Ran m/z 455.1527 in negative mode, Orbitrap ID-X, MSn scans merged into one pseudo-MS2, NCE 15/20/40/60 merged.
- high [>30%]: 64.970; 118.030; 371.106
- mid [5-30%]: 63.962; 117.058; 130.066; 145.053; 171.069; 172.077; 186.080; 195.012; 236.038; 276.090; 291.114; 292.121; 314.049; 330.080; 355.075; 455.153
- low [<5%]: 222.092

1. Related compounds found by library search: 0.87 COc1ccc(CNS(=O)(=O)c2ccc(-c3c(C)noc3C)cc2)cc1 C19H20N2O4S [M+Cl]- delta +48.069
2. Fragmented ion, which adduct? [M+Cl]-
3. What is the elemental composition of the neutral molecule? C20H28N4O4S
4. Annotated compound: N-[(2-METHOXYPHENYL)METHYL]-1-{[1-(PROPAN-2-YL)-1H-IMIDAZOL-4-YL]SULFONYL}PIPERIDINE-4-CARBOXAMIDE
5. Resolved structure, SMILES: n1(C(C)C)cnc(S(=O)(=O)N2CCC(C(=O)NCc3ccccc3OC)CC2)c1
